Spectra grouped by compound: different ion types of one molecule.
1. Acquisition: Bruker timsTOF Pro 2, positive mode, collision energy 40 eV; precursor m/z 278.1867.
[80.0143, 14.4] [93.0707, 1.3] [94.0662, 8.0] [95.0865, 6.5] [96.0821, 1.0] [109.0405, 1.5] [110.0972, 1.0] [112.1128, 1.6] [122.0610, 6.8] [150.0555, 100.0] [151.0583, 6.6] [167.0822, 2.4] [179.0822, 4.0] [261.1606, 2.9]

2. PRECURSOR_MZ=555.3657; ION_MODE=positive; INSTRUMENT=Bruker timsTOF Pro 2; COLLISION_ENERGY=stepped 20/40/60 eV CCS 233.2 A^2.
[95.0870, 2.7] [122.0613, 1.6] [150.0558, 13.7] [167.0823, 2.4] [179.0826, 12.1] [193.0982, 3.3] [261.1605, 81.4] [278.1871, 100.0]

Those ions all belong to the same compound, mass 277.1794 from 278.1867 as [M+H]+; 277.1792 from 555.3657 as [2M+H]+.
Question: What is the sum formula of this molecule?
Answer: C15H23N3O2
Question: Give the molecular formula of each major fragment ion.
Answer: from the [2M+H]+ precursor, 278.1871 C15H24N3O2+, 261.1605 C15H21N2O2+, 193.0982 C10H13N2O2+, 179.0826 C9H11N2O2+, 150.0558 C8H8NO2+
Question: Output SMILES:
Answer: CC(N)C1CCN(C(=O)c2onc3c2CCCC3)CC1
